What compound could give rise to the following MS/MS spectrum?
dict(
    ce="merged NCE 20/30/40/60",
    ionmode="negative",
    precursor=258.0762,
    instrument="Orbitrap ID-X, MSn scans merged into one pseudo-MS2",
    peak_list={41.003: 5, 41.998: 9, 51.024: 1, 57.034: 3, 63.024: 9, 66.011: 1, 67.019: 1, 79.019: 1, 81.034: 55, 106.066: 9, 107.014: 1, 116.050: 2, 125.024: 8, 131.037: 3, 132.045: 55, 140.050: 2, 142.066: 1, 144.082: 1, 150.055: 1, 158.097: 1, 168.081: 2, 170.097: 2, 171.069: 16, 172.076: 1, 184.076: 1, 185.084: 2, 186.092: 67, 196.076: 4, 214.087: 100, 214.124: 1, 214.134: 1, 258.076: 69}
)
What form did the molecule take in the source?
[M-H]-
neutral_monoisotopic_mass:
259.0845
Looking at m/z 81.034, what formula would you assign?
C5H5O-
Which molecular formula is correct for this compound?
C14H13NO4
Compute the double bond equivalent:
9
What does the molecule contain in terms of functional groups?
carboxylic acid, amide, benzene ring, furan
Annotated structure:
Cc1cccc(C(=O)O)c1NC(=O)c1ccoc1C
